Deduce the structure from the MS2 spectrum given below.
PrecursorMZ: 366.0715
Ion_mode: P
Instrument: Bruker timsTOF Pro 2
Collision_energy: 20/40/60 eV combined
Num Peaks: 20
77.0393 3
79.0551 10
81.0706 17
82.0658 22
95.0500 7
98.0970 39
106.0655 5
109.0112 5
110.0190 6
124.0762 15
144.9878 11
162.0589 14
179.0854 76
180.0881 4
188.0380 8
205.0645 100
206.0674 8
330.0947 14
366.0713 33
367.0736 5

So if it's [M+H]+, the molecule itself is 366.0715 - 1.0073 = 365.0642 Da.
Within 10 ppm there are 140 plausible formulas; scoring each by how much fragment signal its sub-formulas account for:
C10H15N5O8S +0.2 ppm, 95%
C12H12FN9S2 +0.3 ppm, 95%
C11H14ClF2N7OS +1.4 ppm, 99%
C13H20ClN3O3S2 +2.1 ppm, 99%
Equal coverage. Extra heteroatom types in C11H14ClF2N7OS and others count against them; C13H20ClN3O3S2 stands (+2.1 ppm, RDBE 5).
Interpreting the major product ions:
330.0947 C13H20N3O3S2+, loss of hydrogen chloride (ClH)
205.0645 C7H13N2O3S+, loss of C6H8ClNS
179.0854 C6H15N2O2S+, loss of C7H6ClNOS
162.0589 C6H12NO2S+, loss of C7H9ClN2OS
144.9878 C6H6ClS+, loss of C7H15N3O3S
124.0762 C7H10NO+, loss of C6H11ClN2O2S2
98.0970 C6H12N+, loss of C7H9ClN2O3S2
82.0658 C5H8N+, loss of C8H13ClN2O3S2
81.0706 C6H9+, loss of C7H12ClN3O3S2
Verdict: N-[2-(5-chlorothiophen-2-yl)ethyl]-4-(sulfamoylmethyl)piperidine-1-carboxamide, formula C13H20ClN3O3S2, SMILES NS(=O)(=O)CC1CCN(C(=O)NCCc2ccc(Cl)s2)CC1.
A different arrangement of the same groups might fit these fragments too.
